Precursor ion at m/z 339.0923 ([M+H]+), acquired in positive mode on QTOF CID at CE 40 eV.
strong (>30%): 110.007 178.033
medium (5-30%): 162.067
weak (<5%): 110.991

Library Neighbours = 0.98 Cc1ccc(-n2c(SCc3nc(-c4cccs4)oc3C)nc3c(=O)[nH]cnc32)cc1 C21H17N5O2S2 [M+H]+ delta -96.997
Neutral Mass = 338.0837
Formula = C17H14N4O2S
Smiles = Cc1oc(-c2cccs2)nc1COc1ccccc1-c1nnc[nH]1
